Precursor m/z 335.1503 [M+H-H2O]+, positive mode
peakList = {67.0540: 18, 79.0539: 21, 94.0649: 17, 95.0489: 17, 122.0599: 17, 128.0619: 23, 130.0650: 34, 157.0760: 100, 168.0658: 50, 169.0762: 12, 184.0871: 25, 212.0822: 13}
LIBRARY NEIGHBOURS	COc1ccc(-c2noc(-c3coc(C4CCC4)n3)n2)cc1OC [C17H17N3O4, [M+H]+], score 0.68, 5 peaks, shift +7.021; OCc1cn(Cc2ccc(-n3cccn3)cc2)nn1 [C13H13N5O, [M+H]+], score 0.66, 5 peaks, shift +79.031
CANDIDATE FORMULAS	C19H20N4O3 (+0.1 ppm), C11H21F5N4O3 (+0.6 ppm), C13H25ClF4N2O2 (-1.4 ppm), C12H26ClN6O2P (-2.1 ppm); 29 CHNOPSFCl formulas within 5 ppm
FORMULA	C19H20N4O3
PRECURSOR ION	C19H19N4O2+
SMILES	O=C(NCC(O)c1ccc(-n2cccn2)cc1)c1noc2c1CCCC2
INSTRUMENT	Orbitrap ID-X
COLLISION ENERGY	60% (normalized)
